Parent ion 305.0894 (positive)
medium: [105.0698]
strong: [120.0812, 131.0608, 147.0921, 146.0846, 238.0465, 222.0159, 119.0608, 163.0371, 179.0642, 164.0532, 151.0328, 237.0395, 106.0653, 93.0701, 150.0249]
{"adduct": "[M+H]+", "candidate_formulas": "C10H19ClF2N2O2S (-0.9 ppm), C14H16N4S2 (+1.6 ppm), C8H18FN2O7P (-4.7 ppm); 64 CHNOPSFCl formulas within 10 ppm", "formula": "C14H16N4S2", "fragments": "238.0465 C10H12N3S2+, 237.0395 C10H11N3S2+, 222.0159 C9H8N3S2+, 120.0812 C8H10N+, 106.0653 C7H8N+, 105.0698 C8H9+, 93.0701 C7H9+", "groups": "aniline nitrogen, nitrile, thioether, benzene ring", "smiles": "CCc1ccc(Nc2nnc(SCCCC#N)s2)cc1", "instrument": "Bruker timsTOF Pro 2", "collision_energy": "40 eV", "ccs": "171.4"}
